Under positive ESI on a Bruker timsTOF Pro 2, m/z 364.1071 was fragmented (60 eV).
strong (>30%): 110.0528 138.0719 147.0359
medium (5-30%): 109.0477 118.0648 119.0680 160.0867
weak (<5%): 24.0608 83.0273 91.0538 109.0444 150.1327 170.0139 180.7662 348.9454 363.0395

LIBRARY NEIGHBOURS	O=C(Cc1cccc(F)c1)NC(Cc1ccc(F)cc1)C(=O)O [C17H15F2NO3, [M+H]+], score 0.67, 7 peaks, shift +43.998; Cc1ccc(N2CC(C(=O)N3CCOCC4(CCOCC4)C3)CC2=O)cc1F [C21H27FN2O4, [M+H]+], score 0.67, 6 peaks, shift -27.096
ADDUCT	[M+Na]+
FORMULA	C18H16FN3O3
FRAGMENTS	160.0867 C9H10N3+, 138.0719 C8H9FN+, 118.0648 C8H8N+, 110.0528 C7H7F+, 109.0444 C7H6F+, 91.0538 C7H7+
DIAGNOSTIC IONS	109.0444 = fluorobenzyl
GROUPS	aniline nitrogen; benzene ring; aryl fluoride
SMILES	Cc1cc(NCc2noc(C3COc4ccccc4O3)n2)ccc1F
